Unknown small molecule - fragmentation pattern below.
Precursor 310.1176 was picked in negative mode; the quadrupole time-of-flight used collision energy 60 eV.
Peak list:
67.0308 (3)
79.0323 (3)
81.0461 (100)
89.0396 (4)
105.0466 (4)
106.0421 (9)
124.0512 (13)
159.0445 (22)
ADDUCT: [M-H]-
FORMULA: C15H16F3N3O
GROUPS: amide; benzene ring; imidazole; trifluoromethyl
SMILES: CC(Cc1ccc(C(F)(F)F)cc1)NC(=O)Cc1ncc[nH]1
NAME: 2-(1H-imidazol-2-yl)-N-{1-[4-(trifluoromethyl)phenyl]propan-2-yl}acetamide
